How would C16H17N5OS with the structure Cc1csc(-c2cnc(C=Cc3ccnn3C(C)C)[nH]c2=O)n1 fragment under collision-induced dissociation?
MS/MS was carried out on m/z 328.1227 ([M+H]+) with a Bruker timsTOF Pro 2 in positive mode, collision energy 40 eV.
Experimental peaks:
strong (>30%): 139.0331 167.0279
medium (5-30%): 286.0765 [C13H12N5OS+] 112.0222
weak (<5%): 241.0547 120.0566 124.0220
